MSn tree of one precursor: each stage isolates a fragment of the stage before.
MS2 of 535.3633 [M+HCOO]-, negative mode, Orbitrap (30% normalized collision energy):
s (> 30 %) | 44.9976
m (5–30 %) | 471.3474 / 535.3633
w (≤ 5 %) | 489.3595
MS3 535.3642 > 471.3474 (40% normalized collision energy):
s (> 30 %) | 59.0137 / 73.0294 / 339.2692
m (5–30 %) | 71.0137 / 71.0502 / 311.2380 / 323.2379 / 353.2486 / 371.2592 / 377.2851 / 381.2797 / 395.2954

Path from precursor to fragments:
C31H51O7- -(CH4O3)-> C30H47O4-
formula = C30H50O5
class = Lipids and lipid-like molecules > Prenol lipids
smiles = CC(C)(O)C(O)C(O)CC(C)C1=C2CC(O)C3C4(C)CCC(=O)C(C)(C)C4CCC3(C)C2(C)CC1
name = Alisol A
main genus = Alisma
